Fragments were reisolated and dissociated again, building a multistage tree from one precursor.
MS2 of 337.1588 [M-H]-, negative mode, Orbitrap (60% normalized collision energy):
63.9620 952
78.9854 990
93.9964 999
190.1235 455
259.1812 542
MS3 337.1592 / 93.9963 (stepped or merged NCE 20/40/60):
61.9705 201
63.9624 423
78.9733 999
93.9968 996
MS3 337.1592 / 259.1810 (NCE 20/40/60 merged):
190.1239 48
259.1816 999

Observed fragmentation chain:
C17H25N2O3S-, minus C16H21NO gives CH4NO2S-
C17H25N2O3S-, minus CH2O2S gives C16H23N2O-
Formula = C17H26N2O3S
Name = 1-methanesulfonyl-N-[1-(4-methylphenyl)propyl]piperidine-3-carboxamide
Smiles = CCC(NC(=O)C1CCCN(S(C)(=O)=O)C1)c1ccc(C)cc1
